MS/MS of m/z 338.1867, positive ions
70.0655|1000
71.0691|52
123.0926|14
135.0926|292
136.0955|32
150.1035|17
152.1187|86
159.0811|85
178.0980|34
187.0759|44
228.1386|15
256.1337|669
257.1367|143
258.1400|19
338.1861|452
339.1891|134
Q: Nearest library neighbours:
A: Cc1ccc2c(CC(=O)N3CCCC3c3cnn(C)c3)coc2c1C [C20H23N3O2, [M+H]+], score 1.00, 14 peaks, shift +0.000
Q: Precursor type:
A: [M+H-H2O]+
Q: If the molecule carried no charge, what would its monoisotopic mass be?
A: 355.1896
Q: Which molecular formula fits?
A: C20H25N3O3
Q: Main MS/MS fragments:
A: 256.1337 C16H18NO2+; 159.0811 C11H11O+; 135.0926 C8H11N2+; 70.0655 C4H8N+
Q: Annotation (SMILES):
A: CC1(C)C(NC(=O)c2cccc(-c3cnco3)c2)CC1N1CCOCC1
Q: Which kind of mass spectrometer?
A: Bruker timsTOF Pro 2
Q: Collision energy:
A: 20 eV
Q: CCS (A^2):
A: 175.4
